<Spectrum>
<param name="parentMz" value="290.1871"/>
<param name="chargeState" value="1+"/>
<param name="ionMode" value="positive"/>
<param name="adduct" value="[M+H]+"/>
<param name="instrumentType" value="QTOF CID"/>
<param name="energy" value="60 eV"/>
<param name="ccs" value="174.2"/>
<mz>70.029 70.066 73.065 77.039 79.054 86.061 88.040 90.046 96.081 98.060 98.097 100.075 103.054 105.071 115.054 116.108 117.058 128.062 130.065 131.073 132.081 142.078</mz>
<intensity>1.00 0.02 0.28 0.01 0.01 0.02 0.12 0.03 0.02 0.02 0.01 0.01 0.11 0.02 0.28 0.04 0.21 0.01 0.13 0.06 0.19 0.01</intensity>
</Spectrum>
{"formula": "C16H23N3O2", "precursor_ion": "C16H24N3O2+", "rdbe": "7", "smiles": "CC1(C)CN(C(=O)NC2Cc3ccccc3C2N)CCO1"}
